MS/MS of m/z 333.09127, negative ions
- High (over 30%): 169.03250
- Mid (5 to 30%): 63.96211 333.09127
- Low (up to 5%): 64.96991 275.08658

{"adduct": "[M-H]-", "neutral_mass": "334.0987", "formula": "C16H18N2O4S", "fragments": "169.03250 C8H9O2S-; 63.96211 O2S-", "smiles": "CCc1ccccc1S(=O)(=O)N(CC(=O)O)Cc1cccnc1", "instrument": "Orbitrap ID-X", "collision_energy": "merged NCE 15/20/30/60"}
